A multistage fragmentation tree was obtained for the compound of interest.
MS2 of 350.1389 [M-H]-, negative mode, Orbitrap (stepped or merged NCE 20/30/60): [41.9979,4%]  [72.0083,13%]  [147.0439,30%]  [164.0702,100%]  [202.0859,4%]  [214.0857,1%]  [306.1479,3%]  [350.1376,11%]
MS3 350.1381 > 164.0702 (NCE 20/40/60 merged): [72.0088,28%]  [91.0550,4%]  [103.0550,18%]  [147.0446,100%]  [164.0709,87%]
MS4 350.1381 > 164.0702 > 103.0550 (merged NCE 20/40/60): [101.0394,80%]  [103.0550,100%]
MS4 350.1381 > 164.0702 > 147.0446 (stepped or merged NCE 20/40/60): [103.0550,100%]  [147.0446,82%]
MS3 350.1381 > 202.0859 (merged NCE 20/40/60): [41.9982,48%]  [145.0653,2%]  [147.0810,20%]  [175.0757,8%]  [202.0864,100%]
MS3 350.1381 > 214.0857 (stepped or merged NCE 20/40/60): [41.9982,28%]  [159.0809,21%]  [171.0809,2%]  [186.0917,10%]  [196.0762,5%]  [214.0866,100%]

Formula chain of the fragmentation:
C21H20NO4- -(C9H8O2)-> C12H12NO2-
C21H20NO4- -(C8H8O2)-> C13H12NO2-
{"formula": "C21H21NO4", "smiles": "Cc1cc2occ(CC(=O)NC(Cc3ccccc3)C(=O)O)c2cc1C"}
